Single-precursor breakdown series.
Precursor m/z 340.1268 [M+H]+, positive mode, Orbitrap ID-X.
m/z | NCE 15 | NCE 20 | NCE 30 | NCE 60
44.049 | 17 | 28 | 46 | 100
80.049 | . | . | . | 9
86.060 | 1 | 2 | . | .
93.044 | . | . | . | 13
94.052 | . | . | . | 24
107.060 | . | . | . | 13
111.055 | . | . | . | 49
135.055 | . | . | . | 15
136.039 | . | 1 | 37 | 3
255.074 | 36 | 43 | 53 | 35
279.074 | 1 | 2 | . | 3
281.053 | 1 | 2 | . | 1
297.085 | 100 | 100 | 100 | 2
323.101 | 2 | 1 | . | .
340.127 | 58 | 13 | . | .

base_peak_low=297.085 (C14H12F3N2O2+); base_peak_high=44.049 (C2H6N+)
{"fragments": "297.085 C14H12F3N2O2+, 255.074 C12H10F3N2O+, 136.039 C7H6NO2+, 135.055 C7H7N2O+, 111.055 C5H7N2O+, 107.060 C6H7N2+, 94.052 C5H6N2+, 93.044 C5H5N2+", "formula": "C16H16F3N3O2", "smiles": "CC(N)CC(=O)Nc1ccc(Oc2ccc(C(F)(F)F)cc2)nc1"}
